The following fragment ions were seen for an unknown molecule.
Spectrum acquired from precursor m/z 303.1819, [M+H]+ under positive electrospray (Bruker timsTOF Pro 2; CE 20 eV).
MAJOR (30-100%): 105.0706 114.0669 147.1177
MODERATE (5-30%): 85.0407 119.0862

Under [M+H]+, neutral M equals 303.1819 - 1.0073 = 302.1746 Da.
Accurate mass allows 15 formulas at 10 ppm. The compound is C16H22N4O2 (+1.2 ppm, 8 rings plus double bonds).
Can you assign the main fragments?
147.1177 C11H15+, loss of C5H8N4O2
119.0862 C9H11+, loss of C7H12N4O2
114.0669 C4H8N3O+, loss of C12H15NO
105.0706 C8H9+, loss of C8H14N4O2
85.0407 C3H5N2O+, loss of C13H18N2O
Matched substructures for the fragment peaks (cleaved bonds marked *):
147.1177 *Cc1ccccc1CC(C)C
114.0669 *NCc1nc(C)no1
105.0706 *Cc1ccccc1C*
85.0407 *c1nc(C)no1
Thus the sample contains 3-[(3-methyl-1,2,4-oxadiazol-5-yl)methyl]-1-{[2-(2-methylpropyl)phenyl]methyl}urea (C16H22N4O2), drawn as Cc1noc(CNC(=O)NCc2ccccc2CC(C)C)n1.
